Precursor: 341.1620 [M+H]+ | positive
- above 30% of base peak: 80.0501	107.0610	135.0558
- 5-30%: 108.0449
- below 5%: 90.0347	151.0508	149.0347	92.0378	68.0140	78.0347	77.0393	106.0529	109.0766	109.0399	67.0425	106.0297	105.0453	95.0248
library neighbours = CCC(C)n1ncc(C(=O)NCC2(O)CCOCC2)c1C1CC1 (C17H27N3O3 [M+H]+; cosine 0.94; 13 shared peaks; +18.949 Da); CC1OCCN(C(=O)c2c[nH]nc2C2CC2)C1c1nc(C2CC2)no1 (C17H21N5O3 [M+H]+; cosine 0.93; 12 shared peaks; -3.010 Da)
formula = C18H20N4O3
precursor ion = C18H21N4O3+
fragments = 135.0558 C7H7N2O+, 108.0449 C6H6NO+, 107.0610 C6H7N2+
smiles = CC(C)Cn1ncc(C(=O)Nc2ccc3oc(=O)[nH]c3c2)c1C1CC1
instrument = Bruker timsTOF Pro 2
collision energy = 60 eV
ccs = 189.2
